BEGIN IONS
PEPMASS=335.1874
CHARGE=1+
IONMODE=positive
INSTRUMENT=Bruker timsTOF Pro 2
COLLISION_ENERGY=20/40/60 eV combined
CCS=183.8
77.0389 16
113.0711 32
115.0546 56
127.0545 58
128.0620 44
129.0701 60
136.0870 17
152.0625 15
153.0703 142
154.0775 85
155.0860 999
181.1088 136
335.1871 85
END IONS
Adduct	[M+H]+
Formula	C20H22N4O
Smiles	CC(NC(=O)CN1CC(n2cccn2)C1)c1ccc2ccccc2c1
